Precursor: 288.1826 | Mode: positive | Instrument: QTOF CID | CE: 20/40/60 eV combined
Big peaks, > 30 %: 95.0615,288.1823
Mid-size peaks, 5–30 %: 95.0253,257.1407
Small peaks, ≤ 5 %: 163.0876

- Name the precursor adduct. [M+H]+
- Proposed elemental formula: C15H21N5O
- Candidate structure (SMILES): CN(Cc1nccn1C)C(=O)c1ccn(C2CCCC2)n1
